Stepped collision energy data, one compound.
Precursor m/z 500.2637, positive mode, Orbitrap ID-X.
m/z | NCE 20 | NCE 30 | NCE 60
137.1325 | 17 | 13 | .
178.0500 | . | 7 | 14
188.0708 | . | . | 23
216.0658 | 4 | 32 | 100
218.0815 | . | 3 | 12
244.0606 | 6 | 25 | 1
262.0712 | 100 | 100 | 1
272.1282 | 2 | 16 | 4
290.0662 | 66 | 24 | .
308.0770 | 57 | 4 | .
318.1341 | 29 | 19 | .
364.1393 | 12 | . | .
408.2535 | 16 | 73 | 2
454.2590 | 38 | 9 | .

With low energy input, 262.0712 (C13H12NO5+) is the prominent product ion; with high energy input, 216.0658 (C12H10NO3+) is.
Adduct: [M+H]+
Fragments: 454.2590 C27H36NO5+, 408.2535 C26H34NO3+, 364.1393 C18H22NO7+, 318.1341 C17H20NO5+, 308.0770 C14H14NO7+, 290.0662 C14H12NO6+, 272.1282 C16H18NO3+, 262.0712 C13H12NO5+
Formula: C28H37NO7
Class: Amino acids, peptides, and analogues
Smiles: CC(C)=CCCC(C)=CCCC(C)=CCc1c(O)cc2c(c1O)CN(C(CCC(=O)O)C(=O)O)C2=O
